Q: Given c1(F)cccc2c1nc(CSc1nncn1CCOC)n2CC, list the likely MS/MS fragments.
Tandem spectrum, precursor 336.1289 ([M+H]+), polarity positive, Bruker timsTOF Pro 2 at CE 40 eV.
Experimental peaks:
109.0453 [0.06] [C7H6F+] 136.0562 [0.15] 137.0542 [0.04] 149.0516 [0.11] [C8H6FN2+] 151.0671 [0.03] [C8H8FN2+] 175.0672 [0.03] [C10H8FN2+] 177.0829 [1.00] [C10H10FN2+] 209.0548 [0.12] [C10H10FN2S+]
Ion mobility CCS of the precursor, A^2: 174.0
